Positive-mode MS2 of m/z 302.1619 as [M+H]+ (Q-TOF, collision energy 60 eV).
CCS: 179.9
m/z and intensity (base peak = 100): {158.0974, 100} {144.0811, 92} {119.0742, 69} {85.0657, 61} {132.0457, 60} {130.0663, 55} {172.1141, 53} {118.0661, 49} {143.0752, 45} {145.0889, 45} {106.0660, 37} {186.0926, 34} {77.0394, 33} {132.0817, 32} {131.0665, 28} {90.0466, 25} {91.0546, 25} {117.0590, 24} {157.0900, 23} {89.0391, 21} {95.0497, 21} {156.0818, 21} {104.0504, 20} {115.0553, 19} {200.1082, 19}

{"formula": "C15H19N5O2", "diagnostic_ions": "77.0394 = phenyl", "smiles": "COCCC1(C(=O)Nc2ccc(Cc3nnn[nH]3)cc2)CC1"}
